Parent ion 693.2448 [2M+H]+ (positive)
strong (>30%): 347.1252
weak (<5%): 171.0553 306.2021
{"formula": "C18H14N6O2", "fragments": "347.1252 C18H15N6O2+", "smiles": "O=C(Nc1ccc(-c2n[nH]c(=O)[nH]2)cc1)c1ccn(-c2ccccc2)n1", "instrument": "Bruker timsTOF Pro 2", "collision_energy": "20 eV", "ccs": "239.7"}
